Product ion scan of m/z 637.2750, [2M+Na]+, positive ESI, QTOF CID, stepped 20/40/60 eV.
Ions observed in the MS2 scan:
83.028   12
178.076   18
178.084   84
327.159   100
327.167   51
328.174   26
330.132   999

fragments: 330.132 C16H21NNaO5+; 178.084 C8H13NNaO2+
formula: C16H21NO5
rdbe: 7
groups: carboxylic acid, amide, methoxy, benzene ring
smiles: c1ccc(C(=O)N(CCC(=O)O)C2CCOCC2)cc1OC
